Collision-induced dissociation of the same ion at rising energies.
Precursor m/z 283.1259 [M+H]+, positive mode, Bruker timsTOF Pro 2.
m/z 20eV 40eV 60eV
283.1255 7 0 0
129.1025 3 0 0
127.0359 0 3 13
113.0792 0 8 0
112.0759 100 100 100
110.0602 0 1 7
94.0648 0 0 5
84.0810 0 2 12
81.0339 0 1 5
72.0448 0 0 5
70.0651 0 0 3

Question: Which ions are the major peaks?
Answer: 127.0359 C7H5F2+, 112.0759 C6H10NO+, 84.0810 C5H10N+
Question: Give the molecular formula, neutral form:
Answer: C14H16F2N2O2
Question: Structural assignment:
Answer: CN1CCC(NC(=O)Cc2cccc(F)c2F)CC1=O
